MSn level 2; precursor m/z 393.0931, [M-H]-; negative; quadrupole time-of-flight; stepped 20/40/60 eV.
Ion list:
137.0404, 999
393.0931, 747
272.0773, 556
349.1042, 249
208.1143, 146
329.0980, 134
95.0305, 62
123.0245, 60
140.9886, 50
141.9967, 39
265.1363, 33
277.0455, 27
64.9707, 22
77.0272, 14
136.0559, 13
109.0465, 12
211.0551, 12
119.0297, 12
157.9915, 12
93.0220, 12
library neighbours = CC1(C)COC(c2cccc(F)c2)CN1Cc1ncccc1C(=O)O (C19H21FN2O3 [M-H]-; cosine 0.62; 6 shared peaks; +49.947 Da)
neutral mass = 394.0999
formula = C18H19FN2O5S
fragments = 349.1042 C17H18FN2O3S-; 272.0773 C12H15FNO3S-; 208.1143 C12H15FNO-; 137.0404 C8H6FO-; 95.0305 C6H4F-
name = 5-{[2-(3-fluorophenyl)-5,5-dimethylmorpholin-4-yl]sulfonyl}pyridine-3-carboxylic acid
smiles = CC1(C)COC(c2cccc(F)c2)CN1S(=O)(=O)c1cncc(C(=O)O)c1
